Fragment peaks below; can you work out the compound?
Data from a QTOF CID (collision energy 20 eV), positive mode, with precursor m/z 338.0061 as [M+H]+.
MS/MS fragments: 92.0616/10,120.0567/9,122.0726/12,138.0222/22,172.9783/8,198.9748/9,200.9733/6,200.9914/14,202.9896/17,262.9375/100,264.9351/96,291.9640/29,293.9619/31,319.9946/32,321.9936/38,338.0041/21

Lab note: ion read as [M+H]+, so M = 338.0061 - 1.0073 = 336.9988 Da.
Elemental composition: C11H16BrNO4S, +1.4 ppm, RDBE 4.
Explained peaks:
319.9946 C11H15BrNO3S+, loss of water (H2O)
291.9640 C9H11BrNO3S+, loss of C2H6O
262.9375 C8H8BrO3S+, loss of C3H9NO
200.9914 C8H10BrO+, loss of C3H7NO3S
138.0222 C3H8NO3S+, loss of C8H9BrO
Structure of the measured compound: 5-bromo-N-(2-hydroxypropyl)-2-methoxy-4-methylbenzene-1-sulfonamide, C11H16BrNO4S, COc1cc(C)c(Br)cc1S(=O)(=O)NCC(C)O.
